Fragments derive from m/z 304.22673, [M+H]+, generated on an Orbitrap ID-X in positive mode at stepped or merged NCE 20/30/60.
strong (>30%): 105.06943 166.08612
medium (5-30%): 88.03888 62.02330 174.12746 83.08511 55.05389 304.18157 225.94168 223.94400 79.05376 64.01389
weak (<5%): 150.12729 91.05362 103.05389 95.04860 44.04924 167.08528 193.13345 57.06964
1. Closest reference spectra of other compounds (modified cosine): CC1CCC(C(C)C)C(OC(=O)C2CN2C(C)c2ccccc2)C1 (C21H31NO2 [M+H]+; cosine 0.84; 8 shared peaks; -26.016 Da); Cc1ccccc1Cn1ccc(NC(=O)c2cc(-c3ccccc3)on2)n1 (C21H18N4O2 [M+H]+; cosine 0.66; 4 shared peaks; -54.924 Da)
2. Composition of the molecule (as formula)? C19H29NO2
3. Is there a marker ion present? 91.05362 = benzyl/tropylium
4. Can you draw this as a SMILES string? CC1CCC(C(C)C)C(OC(=O)NC(C)c2ccccc2)C1
